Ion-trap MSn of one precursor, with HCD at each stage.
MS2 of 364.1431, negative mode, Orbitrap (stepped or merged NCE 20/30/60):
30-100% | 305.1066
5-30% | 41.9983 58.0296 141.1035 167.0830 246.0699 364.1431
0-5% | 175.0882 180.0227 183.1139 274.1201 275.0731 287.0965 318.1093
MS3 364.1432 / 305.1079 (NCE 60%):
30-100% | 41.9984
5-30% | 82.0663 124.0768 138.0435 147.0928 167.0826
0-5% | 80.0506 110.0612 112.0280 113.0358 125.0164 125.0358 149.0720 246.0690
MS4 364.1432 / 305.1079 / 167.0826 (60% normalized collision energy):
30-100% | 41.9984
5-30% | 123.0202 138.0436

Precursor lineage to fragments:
C18H23ClN3O3-, minus C2H5NO gives C16H18ClN2O2-, minus C8H7Cl gives C8H11N2O2-
{"adduct": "[M-H]-", "formula": "C18H24ClN3O3", "smiles": "CNC(=O)C1(NC(=O)CC(NC(C)=O)c2ccc(Cl)cc2)CCCC1"}
